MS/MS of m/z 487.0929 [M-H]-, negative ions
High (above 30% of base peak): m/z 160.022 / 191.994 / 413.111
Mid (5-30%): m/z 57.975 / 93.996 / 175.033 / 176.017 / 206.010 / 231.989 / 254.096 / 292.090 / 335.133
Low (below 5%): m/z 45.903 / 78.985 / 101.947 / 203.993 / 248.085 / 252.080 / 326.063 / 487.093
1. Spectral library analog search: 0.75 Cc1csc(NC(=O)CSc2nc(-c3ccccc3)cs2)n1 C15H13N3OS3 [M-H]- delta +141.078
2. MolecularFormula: C22H24N4O3S3
3. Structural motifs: amide; aniline nitrogen; sulfonamide; thioether; benzene ring; piperazine; thiazole
4. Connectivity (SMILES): CS(=O)(=O)N1CCN(c2ccccc2NC(=O)CSc2nc(-c3ccccc3)cs2)CC1
5. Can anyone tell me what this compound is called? N-{2-[4-(methylsulfonyl)-1-piperazinyl]phenyl}-2-[(4-phenyl-1,3-thiazol-2-yl)sulfanyl]acetamide
6. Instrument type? Orbitrap ID-X
7. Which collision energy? NCE 30%
